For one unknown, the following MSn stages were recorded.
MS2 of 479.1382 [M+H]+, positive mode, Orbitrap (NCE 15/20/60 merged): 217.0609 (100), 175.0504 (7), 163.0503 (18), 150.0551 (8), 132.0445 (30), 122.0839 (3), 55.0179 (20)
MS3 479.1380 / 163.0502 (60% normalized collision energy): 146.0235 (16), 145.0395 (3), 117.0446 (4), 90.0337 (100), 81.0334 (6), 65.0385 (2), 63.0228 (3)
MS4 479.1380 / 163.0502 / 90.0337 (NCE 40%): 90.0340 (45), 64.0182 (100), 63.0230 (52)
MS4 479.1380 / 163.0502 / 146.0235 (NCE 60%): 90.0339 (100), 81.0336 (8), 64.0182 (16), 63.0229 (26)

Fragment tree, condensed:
C24H23N4O5S+, minus C16H16N2O3S gives C8H7N2O2+, minus H3N gives C8H4NO2+
Q: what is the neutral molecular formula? C24H22N4O5S. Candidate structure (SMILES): Cc1ccc(NC(=O)CCn2c(=O)[nH]c(=O)c3ccccc32)cc1NS(=O)(=O)c1ccccc1.
